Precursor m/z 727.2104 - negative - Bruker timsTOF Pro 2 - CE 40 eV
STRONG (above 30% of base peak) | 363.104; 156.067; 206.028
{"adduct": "[2M-H]-", "formula": "C17H20N2O5S", "fragments": "206.028 C10H8NO2S-, 156.067 C7H10NO3-", "groups": "carboxylic acid, amide, sulfonamide, benzene ring", "smiles": "CC(C)(NC(=O)CCNS(=O)(=O)c1ccc2ccccc2c1)C(=O)O", "name": "2-methyl-2-[3-(naphthalene-2-sulfonamido)propanamido]propanoic acid"}
